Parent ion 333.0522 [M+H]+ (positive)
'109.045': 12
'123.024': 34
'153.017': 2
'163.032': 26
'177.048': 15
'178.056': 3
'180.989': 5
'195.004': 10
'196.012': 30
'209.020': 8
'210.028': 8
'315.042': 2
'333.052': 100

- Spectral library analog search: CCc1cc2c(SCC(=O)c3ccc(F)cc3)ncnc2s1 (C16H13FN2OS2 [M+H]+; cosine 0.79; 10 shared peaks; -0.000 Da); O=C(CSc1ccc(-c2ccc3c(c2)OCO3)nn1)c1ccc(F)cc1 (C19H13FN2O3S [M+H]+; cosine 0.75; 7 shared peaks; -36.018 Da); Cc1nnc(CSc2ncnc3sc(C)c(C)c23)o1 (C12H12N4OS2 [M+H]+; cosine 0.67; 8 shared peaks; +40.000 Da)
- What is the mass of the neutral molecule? 332.0453
- Formula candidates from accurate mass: C13H9ClF4N4 (-0.8 ppm), C8H15ClFN4O5P (-1.0 ppm), C16H13FN2OS2 (-1.2 ppm), C10H13ClN6O3S (-2.8 ppm), C12H22Cl2O2S2 (+3.3 ppm); 57 CHNOPSFCl formulas within 5 ppm
- Formula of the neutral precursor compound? C16H13FN2OS2
- Precursor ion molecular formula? C16H14FN2OS2+
- Which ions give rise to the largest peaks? 196.012 C8H8N2S2+; 163.032 C8H7N2S+; 123.024 C7H4FO+
- What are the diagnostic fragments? 109.045 = fluorobenzyl
- Deduced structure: Cc1sc2ncnc(SCC(=O)c3ccccc3F)c2c1C
- Which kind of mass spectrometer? Orbitrap ID-X
- Energy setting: stepped or merged NCE 20/45/60
